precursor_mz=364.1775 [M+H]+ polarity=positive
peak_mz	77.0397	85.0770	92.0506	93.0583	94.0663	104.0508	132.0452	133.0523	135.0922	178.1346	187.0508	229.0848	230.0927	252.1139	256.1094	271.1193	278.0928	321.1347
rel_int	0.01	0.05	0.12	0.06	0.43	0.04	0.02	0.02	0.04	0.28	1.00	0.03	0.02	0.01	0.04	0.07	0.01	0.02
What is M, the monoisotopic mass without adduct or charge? 363.1695
What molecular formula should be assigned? C20H21N5O2
For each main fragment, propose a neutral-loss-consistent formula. 271.1193 C14H15N4O2+, 187.0508 C10H7N2O2+, 178.1346 C10H16N3+, 94.0663 C6H8N+, 92.0506 C6H6N+
Substructures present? amide; tertiary amine; benzene ring; pyridine; piperazine; pyrazole
Propose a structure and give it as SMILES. O=C(c1nn(-c2ccccc2)cc1O)N1CCN(Cc2cccnc2)CC1
Known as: 1-phenyl-3-{4-[(pyridin-3-yl)methyl]piperazine-1-carbonyl}-1H-pyrazol-4-ol
Instrument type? Bruker timsTOF Pro 2
Which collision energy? 40 eV
Collision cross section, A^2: 185.6
